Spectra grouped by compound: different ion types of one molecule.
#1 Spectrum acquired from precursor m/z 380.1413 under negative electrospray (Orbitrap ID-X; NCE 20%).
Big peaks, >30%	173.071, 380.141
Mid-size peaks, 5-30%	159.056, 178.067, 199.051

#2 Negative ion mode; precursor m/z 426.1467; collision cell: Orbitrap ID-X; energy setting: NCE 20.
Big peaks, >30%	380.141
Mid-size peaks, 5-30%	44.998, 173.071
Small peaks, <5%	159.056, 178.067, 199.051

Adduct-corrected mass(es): 381.1486 from 380.1413 as [M-H]-; 381.1485 from 426.1467 as [M+HCOO]-.
{"formula": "C21H20FN3O3", "fragments": "from the [M+HCOO]- precursor, 380.141 C21H19FN3O3-; 199.051 C11H7N2O2-; 173.071 C10H9N2O-", "smiles": "COc1cc2c(cc1F)CCC2NC(=O)Cn1c(C)nc2ccccc2c1=O"}
